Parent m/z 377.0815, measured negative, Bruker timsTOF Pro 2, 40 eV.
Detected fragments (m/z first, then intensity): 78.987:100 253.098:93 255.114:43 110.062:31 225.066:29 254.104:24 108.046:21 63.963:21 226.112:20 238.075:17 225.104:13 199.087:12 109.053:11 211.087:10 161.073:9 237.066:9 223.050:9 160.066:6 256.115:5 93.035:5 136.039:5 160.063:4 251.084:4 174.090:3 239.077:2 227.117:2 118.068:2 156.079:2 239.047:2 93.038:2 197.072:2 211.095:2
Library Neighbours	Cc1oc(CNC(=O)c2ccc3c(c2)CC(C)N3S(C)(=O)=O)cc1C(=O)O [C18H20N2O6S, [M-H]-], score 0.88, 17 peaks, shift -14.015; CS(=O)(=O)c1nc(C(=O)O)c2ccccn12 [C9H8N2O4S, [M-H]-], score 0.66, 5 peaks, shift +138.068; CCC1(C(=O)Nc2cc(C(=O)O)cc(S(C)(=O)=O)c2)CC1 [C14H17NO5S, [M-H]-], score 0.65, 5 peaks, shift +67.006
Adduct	[M-H]-
Candidate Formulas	C17H18N2O6S (+0.6 ppm), C10H18N8O4S2 (-1.2 ppm), C11H19F4N4O2PS (-3.9 ppm), C13H12ClFN10O (+5.2 ppm); 162 CHNOPSFCl formulas within 10 ppm
Formula	C17H18N2O6S
Smiles	c1(C)oc(CNC(=O)c2ccc3c(c2)CCN3S(C)(=O)=O)cc1C(=O)O
